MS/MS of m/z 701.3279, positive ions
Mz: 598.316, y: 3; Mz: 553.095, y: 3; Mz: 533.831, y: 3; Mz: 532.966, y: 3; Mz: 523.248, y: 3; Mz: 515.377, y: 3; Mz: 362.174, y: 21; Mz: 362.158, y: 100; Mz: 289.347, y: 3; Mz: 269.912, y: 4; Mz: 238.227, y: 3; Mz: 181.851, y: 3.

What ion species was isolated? [2M+Na]+. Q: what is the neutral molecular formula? C18H21N5O2. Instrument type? Bruker timsTOF Pro 2. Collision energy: 20 eV. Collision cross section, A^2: 266.3.
